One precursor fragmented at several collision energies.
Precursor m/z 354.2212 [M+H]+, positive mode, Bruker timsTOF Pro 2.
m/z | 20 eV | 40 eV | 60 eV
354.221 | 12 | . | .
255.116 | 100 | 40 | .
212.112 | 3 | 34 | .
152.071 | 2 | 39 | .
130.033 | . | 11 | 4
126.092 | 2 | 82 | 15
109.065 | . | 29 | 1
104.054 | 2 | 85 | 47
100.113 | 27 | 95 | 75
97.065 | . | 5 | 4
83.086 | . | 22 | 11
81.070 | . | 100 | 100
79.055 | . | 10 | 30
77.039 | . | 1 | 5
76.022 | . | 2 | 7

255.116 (C12H19N2O2S+) rules the low-energy spectrum, and 81.070 (C6H9+) rules the high-energy one.
{"fragments": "255.116 C12H19N2O2S+; 212.112 C11H18NOS+; 152.071 C8H10NO2+; 130.033 C5H8NOS+; 126.092 C7H12NO+; 109.065 C7H9O+; 104.054 C4H10NS+; 100.113 C6H14N+", "formula": "C18H31N3O2S", "smiles": "CC1CCN(C(=O)NC2CCC(C(=O)N3CCSCC3)CC2)CC1"}
